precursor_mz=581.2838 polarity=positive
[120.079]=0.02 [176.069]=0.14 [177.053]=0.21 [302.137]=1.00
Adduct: [2M+Na]+
Formula: C15H21NO4
Fragments: 302.137 C15H21NNaO4+; 177.053 C8H10NaO3+; 176.069 C8H11NNaO2+
Smiles: CCc1oc(C(=O)NC2(C(=O)O)CCCCC2)cc1C
Instrument: Bruker timsTOF Pro 2
Collision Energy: 40 eV
Ccs: 252.0
